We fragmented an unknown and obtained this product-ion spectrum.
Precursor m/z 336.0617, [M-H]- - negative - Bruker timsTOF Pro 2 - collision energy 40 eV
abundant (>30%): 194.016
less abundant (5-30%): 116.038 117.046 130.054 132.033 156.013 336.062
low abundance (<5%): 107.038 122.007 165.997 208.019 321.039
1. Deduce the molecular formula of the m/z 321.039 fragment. C14H9F2N3O2S-
2. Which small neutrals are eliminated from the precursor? CH3 (a methyl radical) to 321.039
3. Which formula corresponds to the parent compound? C15H13F2N3O2S
4. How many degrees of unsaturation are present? 10
5. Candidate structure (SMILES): CN(CC1=Nc2ccccc2S(=O)(=O)N1)c1ccc(F)c(F)c1
